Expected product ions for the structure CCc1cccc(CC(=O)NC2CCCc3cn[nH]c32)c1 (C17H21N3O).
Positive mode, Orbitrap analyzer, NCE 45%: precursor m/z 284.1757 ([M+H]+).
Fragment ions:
- 58.0648 : 3 = C3H8N+
- 68.0491 : 5 = C4H6N+
- 117.0695 : 100 = C9H9+
- 119.0487 : 10 = C8H7O+
- 144.0804 : 24 = C10H10N+
- 145.0391 : 3 = C8H5N2O+
- 172.0753 : 16 = C11H10NO+
